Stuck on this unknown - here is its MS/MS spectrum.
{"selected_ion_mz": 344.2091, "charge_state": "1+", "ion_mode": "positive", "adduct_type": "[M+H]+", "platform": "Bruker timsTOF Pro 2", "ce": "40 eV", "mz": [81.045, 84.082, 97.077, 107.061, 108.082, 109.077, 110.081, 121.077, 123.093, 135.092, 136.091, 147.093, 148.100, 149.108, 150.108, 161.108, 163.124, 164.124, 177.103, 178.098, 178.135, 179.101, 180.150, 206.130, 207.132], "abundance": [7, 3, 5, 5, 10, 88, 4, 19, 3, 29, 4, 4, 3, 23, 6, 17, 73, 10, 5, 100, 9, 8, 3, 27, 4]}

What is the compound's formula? C18H25N5O2
Compound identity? N-(5-cyclopropyl-3-methyl-1,2-oxazol-4-yl)-4-(1-ethyl-1H-pyrazol-4-yl)piperidine-1-carboxamide
Structure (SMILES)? C1CC1c1onc(C)c1NC(=O)N1CCC(c2cnn(CC)c2)CC1
